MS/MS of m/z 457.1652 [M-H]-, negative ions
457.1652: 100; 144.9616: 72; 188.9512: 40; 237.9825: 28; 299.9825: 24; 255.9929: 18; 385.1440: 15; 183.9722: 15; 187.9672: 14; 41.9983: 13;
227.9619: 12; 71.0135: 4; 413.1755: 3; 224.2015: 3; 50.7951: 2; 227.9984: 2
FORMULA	C22H32Cl2N2O4
GROUPS	carboxylic acid, amide, benzene ring, aryl chloride
SMILES	CCCCCN(CCCCC)C(=O)C(CCC(=O)O)NC(=O)c1ccc(Cl)c(Cl)c1
NAME	Lorglumide
INSTRUMENT	Orbitrap ID-X, MSn scans merged into one pseudo-MS2
COLLISION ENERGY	merged NCE 20/30/40/60
